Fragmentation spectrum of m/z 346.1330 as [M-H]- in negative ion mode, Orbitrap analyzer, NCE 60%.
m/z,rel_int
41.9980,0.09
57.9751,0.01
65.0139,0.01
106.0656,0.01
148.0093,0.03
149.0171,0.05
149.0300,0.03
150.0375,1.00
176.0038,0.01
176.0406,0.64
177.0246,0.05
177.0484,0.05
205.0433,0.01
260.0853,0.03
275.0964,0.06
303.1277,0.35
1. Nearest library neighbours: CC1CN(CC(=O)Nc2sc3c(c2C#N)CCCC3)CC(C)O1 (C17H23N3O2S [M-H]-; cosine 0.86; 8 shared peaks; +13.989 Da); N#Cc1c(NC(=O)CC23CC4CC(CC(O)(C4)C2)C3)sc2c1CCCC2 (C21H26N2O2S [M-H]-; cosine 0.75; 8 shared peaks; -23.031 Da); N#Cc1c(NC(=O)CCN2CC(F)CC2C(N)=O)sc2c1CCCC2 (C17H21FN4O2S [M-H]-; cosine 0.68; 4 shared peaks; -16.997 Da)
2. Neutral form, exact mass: 347.1416
3. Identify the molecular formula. C16H21N5O2S
4. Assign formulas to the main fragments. 303.1277 C15H19N4OS-, 176.0406 C9H8N2S-, 150.0375 C8H8NS-
5. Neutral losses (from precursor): CHNO (isocyanic acid) to 303.1277
6. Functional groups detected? amide; tertiary amine; nitrile; urea; pyrrolidine; thiophene
7. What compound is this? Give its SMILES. N#Cc1c(NC(=O)CN2CCC(NC(N)=O)C2)sc2c1CCCC2
